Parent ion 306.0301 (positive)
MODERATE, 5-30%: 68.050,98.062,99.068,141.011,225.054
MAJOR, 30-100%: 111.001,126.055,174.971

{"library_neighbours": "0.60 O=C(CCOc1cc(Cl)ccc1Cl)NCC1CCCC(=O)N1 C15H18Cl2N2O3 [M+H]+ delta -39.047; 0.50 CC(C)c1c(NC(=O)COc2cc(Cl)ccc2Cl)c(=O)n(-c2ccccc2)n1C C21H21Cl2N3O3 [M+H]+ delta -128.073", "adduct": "[M+H]+", "neutral_mass": "305.0222", "candidate_formulas": "C12H8F4NO2P (-0.2 ppm), C12H13Cl2NO4 (+2.2 ppm), C8H14ClF2N3OS2 (-2.2 ppm), C17H8NO3P (-4.4 ppm), C18H8ClNO2 (-5.0 ppm); 65 CHNOPSFCl formulas within 10 ppm", "formula": "C12H13Cl2NO4", "groups": "carboxylic acid; amide; benzene ring; aryl chloride", "name": "3-[2-(2,4-dichlorophenoxy)acetamido]-2-methylpropanoic acid", "smiles": "CC(CNC(=O)COc1ccc(Cl)cc1Cl)C(=O)O", "instrument": "Bruker timsTOF Pro 2", "collision_energy": "40 eV", "ccs": "165.7"}
